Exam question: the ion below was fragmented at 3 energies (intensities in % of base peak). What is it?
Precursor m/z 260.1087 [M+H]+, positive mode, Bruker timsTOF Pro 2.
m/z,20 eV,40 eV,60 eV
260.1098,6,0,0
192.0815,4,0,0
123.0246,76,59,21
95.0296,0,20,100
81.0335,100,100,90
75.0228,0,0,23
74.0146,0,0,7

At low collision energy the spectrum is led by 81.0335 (C5H5O+); at high energy, 95.0296 (C6H4F+) takes over.
{"fragments": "123.0246 C7H4FO+, 95.0296 C6H4F+, 81.0335 C5H5O+, 75.0228 C6H3+", "formula": "C15H14FNO2", "name": "N-cyclopropyl-4-fluoro-N-[(furan-2-yl)methyl]benzamide", "smiles": "O=C(c1ccc(F)cc1)N(Cc1ccco1)C1CC1"}
